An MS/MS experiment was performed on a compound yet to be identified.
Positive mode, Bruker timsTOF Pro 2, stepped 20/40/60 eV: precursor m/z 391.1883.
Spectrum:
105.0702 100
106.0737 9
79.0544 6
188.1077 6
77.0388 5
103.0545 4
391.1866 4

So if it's [M+H]+, the molecule itself is 391.1883 - 1.0073 = 390.1810 Da.
Neutral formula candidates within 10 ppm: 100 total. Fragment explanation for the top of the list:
C18H23FN6O3 -1.4 ppm, 100%
C21H22N6O2 +1.5 ppm, 100%
C19H27N4O3P -2.7 ppm, 100%
C20H27ClN4O2 -3.2 ppm, 100%
Result: C21H22N6O2 (+1.5 ppm, RDBE 14). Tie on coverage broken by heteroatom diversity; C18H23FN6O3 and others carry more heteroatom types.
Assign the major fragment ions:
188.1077 C12H14NO+, loss of C9H9N5O
105.0702 C8H9+, loss of C13H14N6O2
103.0545 C8H7+, loss of C13H16N6O2
79.0544 C6H7+, loss of C15H16N6O2
77.0388 C6H5+, loss of C15H18N6O2; phenyl
Rough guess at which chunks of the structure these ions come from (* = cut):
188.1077 *C1CCC(=O)N1Cc1ccc(C)cc1
105.0702 *Cc1ccc(C)cc1
103.0545 *Cc1ccc(C)cc1
79.0544 *c1ccccc1
The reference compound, C(c1ccc(C)cc1)N1C(=O)CCC1C(=O)NCc1nnnn1-c1ccccc1, has the formula C21H22N6O2.
